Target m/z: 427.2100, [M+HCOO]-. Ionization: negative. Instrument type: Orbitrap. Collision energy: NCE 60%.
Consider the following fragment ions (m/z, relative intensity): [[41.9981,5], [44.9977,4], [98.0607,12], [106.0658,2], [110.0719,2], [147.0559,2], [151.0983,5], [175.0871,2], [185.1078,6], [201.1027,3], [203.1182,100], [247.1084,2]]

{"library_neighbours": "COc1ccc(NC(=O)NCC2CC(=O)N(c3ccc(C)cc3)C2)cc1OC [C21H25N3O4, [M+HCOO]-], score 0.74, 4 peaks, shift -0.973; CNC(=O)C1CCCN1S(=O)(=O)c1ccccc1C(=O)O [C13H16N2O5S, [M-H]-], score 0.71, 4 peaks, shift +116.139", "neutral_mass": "382.2117", "formula": "C20H26N6O2", "smiles": "Cc1nnc2n1CC(NC(=O)Nc1cccc(CN3CCCCC3=O)c1)CC2"}
